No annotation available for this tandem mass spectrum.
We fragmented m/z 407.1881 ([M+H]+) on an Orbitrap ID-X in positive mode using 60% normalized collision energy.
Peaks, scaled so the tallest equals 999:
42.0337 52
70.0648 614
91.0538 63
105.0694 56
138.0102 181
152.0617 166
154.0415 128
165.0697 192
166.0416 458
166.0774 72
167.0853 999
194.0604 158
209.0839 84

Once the [M+H]+ adduct is accounted for, M = 407.1881 - 1.0073 = 406.1808 Da.
formula_candidates=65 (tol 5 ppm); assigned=C25H27ClN2O; error=-0.9 ppm; rdbe=13
Can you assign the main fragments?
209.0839 C11H14ClN2+, loss of C14H14O
167.0853 C13H11+, loss of C12H17ClN2O
166.0774 C13H10+, loss of C12H18ClN2O
166.0416 C9H9ClN+, loss of C16H19NO
165.0697 C13H9+, loss of C12H19ClN2O
154.0415 C8H9ClN+, loss of C17H19NO
138.0102 C7H5ClN+, loss of C18H23NO
91.0538 C7H7+, loss of C18H21ClN2O; benzyl/tropylium
70.0648 C4H8N+, loss of C21H20ClNO
Assign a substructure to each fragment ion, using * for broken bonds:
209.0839 *CN1CCN(c2cccc(Cl)c2)CC1
167.0853 *C(c1ccccc1)c1ccccc1
166.0774 *C(c1ccccc1)c1ccccc1
165.0697 *C(c1ccccc1)c1ccccc1
This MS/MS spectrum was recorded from OC(CN1CCN(c2cccc(Cl)c2)CC1)C(c1ccccc1)c1ccccc1, which has the formula C25H27ClN2O.
